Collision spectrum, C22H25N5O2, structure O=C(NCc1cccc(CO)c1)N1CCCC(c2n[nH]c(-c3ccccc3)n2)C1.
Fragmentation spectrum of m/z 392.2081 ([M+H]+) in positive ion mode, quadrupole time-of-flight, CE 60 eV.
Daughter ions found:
77.0392/17
92.0502/18
104.0501/71
121.0651/28
146.0684/21
158.0716/42
159.0789/22
172.0873/40
184.0873/34
196.0873/25
197.0943/15
198.1029/45
200.1182/49
210.1029/49
212.1186/100
255.1246/25
CCS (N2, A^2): 183.7
